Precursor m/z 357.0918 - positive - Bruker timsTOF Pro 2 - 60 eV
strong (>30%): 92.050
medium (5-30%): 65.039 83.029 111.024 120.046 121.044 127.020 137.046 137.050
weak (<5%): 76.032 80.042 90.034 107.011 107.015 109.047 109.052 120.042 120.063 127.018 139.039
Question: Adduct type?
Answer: [M+NH4]+
Question: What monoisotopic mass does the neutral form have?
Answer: 339.0577
Question: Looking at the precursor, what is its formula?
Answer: C15H18FN2O5S+
Question: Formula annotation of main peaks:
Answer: 111.024 C6H4FO+, 109.052 C6H7NO+, 92.050 C6H6N+, 83.029 C5H4F+
Question: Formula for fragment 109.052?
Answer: C6H7NO+
Question: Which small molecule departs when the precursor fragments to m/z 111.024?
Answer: C9H14N2O4S
Question: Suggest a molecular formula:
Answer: C15H14FNO5S
Question: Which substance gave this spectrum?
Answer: 3-(3-ethoxy-4-fluorobenzenesulfonamido)benzoic acid
Question: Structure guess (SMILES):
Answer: CCOc1cc(S(=O)(=O)Nc2cccc(C(=O)O)c2)ccc1F
